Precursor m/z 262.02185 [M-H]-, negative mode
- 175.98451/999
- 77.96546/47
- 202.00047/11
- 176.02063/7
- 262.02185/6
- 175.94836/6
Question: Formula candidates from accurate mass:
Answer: C9H5N5O5 (+0.2 ppm), C9H13NO4S2 (+2.0 ppm), C10H9N5S2 (-3.1 ppm); 16 CHNOPSFCl formulas within 5 ppm
Question: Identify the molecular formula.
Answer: C9H13NO4S2
Question: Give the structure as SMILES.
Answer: Cc1ccsc1S(=O)(=O)NC(C)CC(=O)O
Question: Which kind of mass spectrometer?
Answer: Orbitrap ID-X
Question: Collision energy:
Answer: NCE 30%
